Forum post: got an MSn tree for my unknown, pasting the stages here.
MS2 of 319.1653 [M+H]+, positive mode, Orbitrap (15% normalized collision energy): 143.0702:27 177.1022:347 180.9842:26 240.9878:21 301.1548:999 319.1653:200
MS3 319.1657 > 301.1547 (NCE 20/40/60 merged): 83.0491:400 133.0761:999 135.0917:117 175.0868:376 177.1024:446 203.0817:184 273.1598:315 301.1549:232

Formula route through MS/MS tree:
C17H23N2O4+ -(H2O)-> C17H21N2O3+
FORMULA: C17H22N2O4
CLASS: Indoles and derivatives
SMILES: C(=O)(CC(C)(C)CC(=O)O)Nc1ccc2c(c1)CCN2C(C)=O
